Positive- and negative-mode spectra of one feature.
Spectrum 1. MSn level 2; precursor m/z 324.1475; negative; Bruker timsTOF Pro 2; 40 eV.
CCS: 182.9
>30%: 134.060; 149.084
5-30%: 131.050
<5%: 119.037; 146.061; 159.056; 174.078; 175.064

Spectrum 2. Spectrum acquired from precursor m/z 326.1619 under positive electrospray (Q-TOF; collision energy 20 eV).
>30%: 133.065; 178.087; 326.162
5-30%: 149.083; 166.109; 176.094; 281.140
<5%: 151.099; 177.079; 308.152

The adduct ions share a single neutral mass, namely 325.1548 from 324.1475 as [M-H]-, 325.1546 from 326.1619 as [M+H]+.
Predicted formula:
C17H19N5O2
Annotated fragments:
from the [M-H]- precursor, 149.084 C7H9N4-; 146.061 C9H8NO-; 134.060 C8H8NO-; 131.050 C9H7O-; 119.037 C5H3N4-
What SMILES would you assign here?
O=C(Nc1[nH]nc2c1c(CC)nn2C)C1CCc2cccc(O)c21
